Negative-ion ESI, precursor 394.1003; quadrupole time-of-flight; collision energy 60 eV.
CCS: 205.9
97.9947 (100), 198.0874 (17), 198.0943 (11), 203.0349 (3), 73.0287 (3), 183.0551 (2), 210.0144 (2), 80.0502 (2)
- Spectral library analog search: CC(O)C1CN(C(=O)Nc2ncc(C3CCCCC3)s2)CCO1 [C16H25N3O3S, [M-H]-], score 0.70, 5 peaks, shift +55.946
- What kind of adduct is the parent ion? [M-H]-
- Formulas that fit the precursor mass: C18H22ClN3O3S (+1.4 ppm), C15H23ClFN3O4S (-1.5 ppm), C13H17ClF3N7O2 (-2.2 ppm), C12H23F2NO9S (+3.6 ppm), C10H23F2N5O5S2 (-8.3 ppm); 166 CHNOPSFCl formulas within 10 ppm
- Which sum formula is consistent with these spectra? C18H22ClN3O3S
- Which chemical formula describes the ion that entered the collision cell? C18H21ClN3O3S-
- Note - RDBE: 9
- Inferred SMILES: COCC1CN(C(=O)Nc2ncc(Cc3ccc(C)c(Cl)c3)s2)CCO1
